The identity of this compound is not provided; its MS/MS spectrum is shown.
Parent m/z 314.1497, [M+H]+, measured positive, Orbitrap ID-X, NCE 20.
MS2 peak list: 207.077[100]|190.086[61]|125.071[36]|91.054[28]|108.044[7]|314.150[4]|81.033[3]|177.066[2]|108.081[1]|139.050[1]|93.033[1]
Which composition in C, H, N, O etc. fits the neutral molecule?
C17H19N3O3
Connectivity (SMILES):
CC(=NNC(=O)CCC(=O)NCc1ccccc1)c1ccco1
